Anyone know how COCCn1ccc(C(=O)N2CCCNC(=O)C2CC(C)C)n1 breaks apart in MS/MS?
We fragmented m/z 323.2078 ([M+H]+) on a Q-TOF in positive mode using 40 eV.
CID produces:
• (88.040,21)
• (95.025,30) C4H3N2O+
• (126.129,75) C8H16N+
• (152.083,115) C7H10N3O+
• (153.067,999) C7H9N2O2+
• (182.093,50) C8H12N3O2+
• (209.140,23) C10H17N4O+
• (210.125,321) C10H16N3O2+
• (323.209,22) C16H27N4O3+
